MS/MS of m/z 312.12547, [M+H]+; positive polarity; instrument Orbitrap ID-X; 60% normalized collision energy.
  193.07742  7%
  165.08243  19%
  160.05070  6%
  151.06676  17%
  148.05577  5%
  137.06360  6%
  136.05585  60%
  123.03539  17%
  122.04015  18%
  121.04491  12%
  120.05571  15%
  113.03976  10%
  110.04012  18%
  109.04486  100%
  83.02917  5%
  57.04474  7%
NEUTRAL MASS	311.1182
CANDIDATE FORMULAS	C16H14FN5O (-0.1 ppm), C16H22FNS2 (+1.4 ppm), C15H21NO4S (-3.0 ppm), C13H15F2N5O2 (-3.8 ppm); 17 CHNOPSFCl formulas within 5 ppm
FORMULA	C16H14FN5O
FRAGMENTS	165.08243 C9H10FN2+; 136.05585 C8H7FN+; 109.04486 C7H6F+
RDBE	12
SMILES	CC(=NNC(=O)Cn1nc2ccccc2n1)c1ccc(F)cc1
